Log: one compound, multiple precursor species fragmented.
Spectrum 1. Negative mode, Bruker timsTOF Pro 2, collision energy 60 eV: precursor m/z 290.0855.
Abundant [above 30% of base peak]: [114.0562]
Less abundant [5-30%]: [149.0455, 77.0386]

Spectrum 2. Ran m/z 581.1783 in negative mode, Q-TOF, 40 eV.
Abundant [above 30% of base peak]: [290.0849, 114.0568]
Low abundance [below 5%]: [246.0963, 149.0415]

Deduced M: 291.0928 from 290.0855 as [M-H]-, 291.0928 from 581.1783 as [2M-H]-.
- What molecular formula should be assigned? C15H17NO3S
- Annotated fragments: from the [M-H]- precursor, 114.0562 C5H8NO2-, 77.0386 C6H5-
- Any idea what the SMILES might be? O=C(O)C1CCN(C(=O)C2SCCc3ccccc32)C1
